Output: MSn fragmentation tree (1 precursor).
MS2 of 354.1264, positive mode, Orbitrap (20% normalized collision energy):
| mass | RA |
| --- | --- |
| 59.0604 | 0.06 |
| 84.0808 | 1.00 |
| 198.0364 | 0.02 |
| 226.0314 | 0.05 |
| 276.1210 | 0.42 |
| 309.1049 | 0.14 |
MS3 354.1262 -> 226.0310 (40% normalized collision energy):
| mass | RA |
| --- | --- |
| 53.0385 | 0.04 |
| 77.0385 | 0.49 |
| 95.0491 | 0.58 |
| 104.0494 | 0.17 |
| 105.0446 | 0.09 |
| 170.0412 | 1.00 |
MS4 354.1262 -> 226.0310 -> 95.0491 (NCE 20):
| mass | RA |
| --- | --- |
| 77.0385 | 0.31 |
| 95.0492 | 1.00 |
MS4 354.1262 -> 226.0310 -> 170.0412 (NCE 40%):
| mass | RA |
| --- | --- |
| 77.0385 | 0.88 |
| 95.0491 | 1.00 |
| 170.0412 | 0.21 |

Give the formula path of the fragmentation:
C16H18F2N3O4+ -(C6H12N2O)-> C10H6F2NO3+ -(C2O2)-> C8H6F2NO+
Question: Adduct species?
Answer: [M+H]+
Question: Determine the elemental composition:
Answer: C16H17F2N3O4
Question: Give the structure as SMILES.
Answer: NC(=O)C1(NC(=O)CN2C(=O)C(F)(F)Oc3ccccc32)CCCC1
